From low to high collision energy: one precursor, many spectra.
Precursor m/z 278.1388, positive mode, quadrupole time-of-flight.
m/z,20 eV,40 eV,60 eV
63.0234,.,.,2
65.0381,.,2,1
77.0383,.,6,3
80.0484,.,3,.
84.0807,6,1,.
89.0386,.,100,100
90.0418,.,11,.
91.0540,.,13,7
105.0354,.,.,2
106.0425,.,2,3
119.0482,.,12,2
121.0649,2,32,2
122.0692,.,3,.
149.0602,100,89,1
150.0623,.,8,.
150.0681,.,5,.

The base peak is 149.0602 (C9H9O2+) when the collision energy is low and 89.0386 (C7H5+) when it is high.
adduct	[M+H]+
fragments	149.0602 C9H9O2+, 121.0649 C8H9O+, 119.0482 C8H7O+, 91.0540 C7H7+, 89.0386 C7H5+
formula	C15H19NO4
smiles	COCc1cccc(C(=O)N(C2CC2)C(C)C(=O)O)c1
